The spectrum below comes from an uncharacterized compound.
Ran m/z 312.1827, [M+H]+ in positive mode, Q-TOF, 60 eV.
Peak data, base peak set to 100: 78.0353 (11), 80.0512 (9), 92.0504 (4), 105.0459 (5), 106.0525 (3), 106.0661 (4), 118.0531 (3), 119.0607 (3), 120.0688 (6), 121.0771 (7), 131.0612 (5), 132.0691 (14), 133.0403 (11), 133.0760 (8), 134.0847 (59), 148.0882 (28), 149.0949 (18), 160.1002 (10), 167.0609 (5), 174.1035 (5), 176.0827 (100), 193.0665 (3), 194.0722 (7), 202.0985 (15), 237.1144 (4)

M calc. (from [M+H]+): 312.1827 - 1.0073 = 311.1754 Da
Q: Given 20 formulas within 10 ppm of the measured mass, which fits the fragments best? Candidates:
C14H22FN5O2 -1.1 ppm, 91%
C9H23ClFN9 +1.7 ppm, 71%
C17H21N5O +2.6 ppm, 94%
C15H26N3O2P -2.7 ppm, 89%
C14H25N5OS -8.2 ppm, 85%
Fragment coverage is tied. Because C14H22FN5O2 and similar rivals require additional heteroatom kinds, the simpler C17H21N5O is chosen (+2.6 ppm; RDBE 10).
What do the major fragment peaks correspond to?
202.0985 C11H12N3O+, loss of C6H10N2
176.0827 C9H10N3O+, loss of C8H12N2
160.1002 C10H12N2+, loss of C7H10N3O
148.0882 C8H10N3+, loss of C9H12N2O
134.0847 C8H10N2+, loss of C9H12N3O
133.0403 C7H5N2O+, loss of C10H17N3
132.0691 C8H8N2+, loss of C9H14N3O
80.0512 C5H6N+, loss of C12H16N4O
78.0353 C5H4N+, loss of C12H18N4O
Cleaved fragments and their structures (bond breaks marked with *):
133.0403 *CNC(=O)c1ccccn1
80.0512 *c1ccccn1
78.0353 *c1ccccn1
Annotated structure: N-{[2-(4-methylpiperazin-1-yl)pyridin-4-yl]methyl}pyridine-2-carboxamide (C17H21N5O), CN1CCN(c2cc(CNC(=O)c3ccccn3)ccn2)CC1
